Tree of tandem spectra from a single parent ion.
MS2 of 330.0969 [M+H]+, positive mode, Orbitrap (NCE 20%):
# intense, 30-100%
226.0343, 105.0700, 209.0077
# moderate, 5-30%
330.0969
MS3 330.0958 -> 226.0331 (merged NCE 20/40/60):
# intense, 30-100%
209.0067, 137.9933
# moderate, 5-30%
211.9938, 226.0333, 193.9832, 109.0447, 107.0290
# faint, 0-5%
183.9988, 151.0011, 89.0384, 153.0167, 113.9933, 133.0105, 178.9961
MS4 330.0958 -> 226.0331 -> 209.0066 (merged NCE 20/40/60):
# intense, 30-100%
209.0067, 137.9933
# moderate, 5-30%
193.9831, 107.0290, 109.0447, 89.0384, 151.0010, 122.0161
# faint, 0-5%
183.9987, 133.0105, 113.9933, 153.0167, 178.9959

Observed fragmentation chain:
C18H17FNO2S+ -(C8H8)-> C10H9FNO2S+ -(H3N)-> C10H6FO2S+
Which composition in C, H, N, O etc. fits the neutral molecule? C18H16FNO2S. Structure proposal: COc1c(C(=O)NC(C)c2ccccc2)sc2cccc(F)c12.
